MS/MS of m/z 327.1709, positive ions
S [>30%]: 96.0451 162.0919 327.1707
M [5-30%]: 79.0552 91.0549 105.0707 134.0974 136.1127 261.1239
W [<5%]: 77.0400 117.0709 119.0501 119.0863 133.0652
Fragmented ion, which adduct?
[M+H]+
Monoisotopic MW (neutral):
326.1630
Formulas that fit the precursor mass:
C19H22N2O3 (+1.8 ppm), C17H24F2N2S (+2.4 ppm), C15H26F3O2P (+4.2 ppm); 38 CHNOPSFCl formulas within 10 ppm
Formula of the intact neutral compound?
C19H22N2O3
Formula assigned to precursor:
C19H23N2O3+
Identify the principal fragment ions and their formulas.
162.0919 C10H12NO+, 96.0451 C5H6NO+, 91.0549 C7H7+
In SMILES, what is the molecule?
O=C(NCC1COc2ccccc2O1)N1CC2C3C=CC(C3)C2C1
Instrument:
Bruker timsTOF Pro 2
Which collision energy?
stepped 20/40/60 eV
Collision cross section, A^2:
175.9
